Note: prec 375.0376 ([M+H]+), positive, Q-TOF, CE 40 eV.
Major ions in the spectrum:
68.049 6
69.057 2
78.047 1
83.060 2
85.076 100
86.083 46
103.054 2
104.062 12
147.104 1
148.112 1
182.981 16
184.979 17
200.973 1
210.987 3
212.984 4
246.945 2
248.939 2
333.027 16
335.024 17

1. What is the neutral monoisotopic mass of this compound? 374.0300
2. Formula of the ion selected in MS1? C14H20BrN2O3S+
3. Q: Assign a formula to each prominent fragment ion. 182.981 C8H8Br+; 86.083 C4H10N2+; 85.076 C4H9N2+
4. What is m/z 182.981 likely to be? C8H8Br+
5. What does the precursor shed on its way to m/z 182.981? C6H12N2O3S
6. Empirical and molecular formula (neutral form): C14H19BrN2O3S
7. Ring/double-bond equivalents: 6
8. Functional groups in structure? amide, sulfonamide, benzene ring, piperazine, aryl bromide
9. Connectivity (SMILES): CC(=O)N1CCN(S(=O)(=O)c2cc(C)c(C)cc2Br)CC1
